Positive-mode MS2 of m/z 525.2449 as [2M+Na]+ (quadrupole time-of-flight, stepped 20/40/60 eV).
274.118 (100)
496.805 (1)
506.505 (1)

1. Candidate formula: C12H17N3O3
